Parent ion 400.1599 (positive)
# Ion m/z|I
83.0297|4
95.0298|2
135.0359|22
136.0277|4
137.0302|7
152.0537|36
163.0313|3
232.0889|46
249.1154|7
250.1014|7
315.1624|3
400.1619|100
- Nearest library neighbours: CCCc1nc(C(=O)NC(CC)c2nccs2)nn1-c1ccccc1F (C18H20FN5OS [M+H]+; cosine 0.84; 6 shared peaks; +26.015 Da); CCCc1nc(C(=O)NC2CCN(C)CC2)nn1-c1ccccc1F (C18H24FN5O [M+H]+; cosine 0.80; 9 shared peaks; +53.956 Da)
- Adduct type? [M+H]+
- Possible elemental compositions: C20H22FN5OS (-0.7 ppm), C12H26F5N5S2 (-5.9 ppm), C14H21N7O7 (+6.0 ppm), C15H19F6N5O (+8.1 ppm); 114 CHNOPSFCl formulas within 10 ppm
- Give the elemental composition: C20H22FN5OS
- Major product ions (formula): 249.1154 C12H14FN4O+; 232.0889 C12H11FN3O+
- What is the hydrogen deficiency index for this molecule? 12
- What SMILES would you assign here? CCCc1nc(C(=O)N2CCCC(c3nccs3)C2)nn1-c1ccccc1F
- Name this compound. 1-[1-(2-fluorophenyl)-5-propyl-1H-1,2,4-triazole-3-carbonyl]-3-(1,3-thiazol-2-yl)piperidine
- MS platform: Bruker timsTOF Pro 2
- Energy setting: 20/40/60 eV combined
- Collision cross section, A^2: 196.3
